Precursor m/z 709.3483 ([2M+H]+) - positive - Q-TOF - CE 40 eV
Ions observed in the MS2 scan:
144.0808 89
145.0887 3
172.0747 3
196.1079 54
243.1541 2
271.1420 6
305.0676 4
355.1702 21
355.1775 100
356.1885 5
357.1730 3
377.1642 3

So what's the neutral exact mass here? 354.1692. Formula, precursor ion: C38H45N8O6+. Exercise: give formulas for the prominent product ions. 355.1775 C19H23N4O3+; 196.1079 C9H14N3O2+; 144.0808 C10H10N+. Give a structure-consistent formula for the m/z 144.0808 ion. C10H10N+. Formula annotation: C19H22N4O3. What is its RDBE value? 11. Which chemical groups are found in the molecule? amide, methoxy, benzene ring, indole, pyrrolidine. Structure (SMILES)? COC1CC(c2nnc(C)o2)N(C(=O)Cn2cc(C)c3ccccc32)C1.
